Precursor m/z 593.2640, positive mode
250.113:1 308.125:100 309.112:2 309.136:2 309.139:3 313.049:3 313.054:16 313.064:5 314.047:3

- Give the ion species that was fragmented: [2M+Na]+
- Formula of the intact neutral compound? C17H19NO3
- Annotated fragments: 308.125 C17H19NNaO3+
- Instrument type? Bruker timsTOF Pro 2
- CE: 40 eV
- Collision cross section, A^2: 241.4
